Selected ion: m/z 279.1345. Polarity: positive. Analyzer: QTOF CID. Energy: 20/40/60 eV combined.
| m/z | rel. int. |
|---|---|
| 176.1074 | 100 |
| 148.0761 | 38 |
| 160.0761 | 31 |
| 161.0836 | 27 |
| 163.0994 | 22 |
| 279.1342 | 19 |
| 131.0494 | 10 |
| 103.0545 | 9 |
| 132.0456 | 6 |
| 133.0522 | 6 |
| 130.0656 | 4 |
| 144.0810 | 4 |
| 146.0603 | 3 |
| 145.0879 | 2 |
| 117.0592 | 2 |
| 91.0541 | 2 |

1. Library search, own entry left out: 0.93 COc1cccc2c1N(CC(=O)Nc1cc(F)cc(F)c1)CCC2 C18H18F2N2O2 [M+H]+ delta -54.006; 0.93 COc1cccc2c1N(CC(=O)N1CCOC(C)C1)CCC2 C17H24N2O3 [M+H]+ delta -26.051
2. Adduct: [M+H]+
3. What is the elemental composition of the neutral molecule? C14H18N2O4
4. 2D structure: COc1cccc2c1N(CC(=O)NCC(=O)O)CCC2
